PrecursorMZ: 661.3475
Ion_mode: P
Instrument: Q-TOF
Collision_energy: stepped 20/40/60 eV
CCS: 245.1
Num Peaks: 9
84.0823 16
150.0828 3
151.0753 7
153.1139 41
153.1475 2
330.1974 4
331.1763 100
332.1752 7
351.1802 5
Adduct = [2M+H]+
Formula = C17H22N4O3
Fragments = 331.1763 C17H23N4O3+; 153.1139 C7H13N4+; 84.0823 C5H10N+
Smiles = COc1ccc(CC(=O)N2CCCCC2c2nc[nH]n2)cc1OC
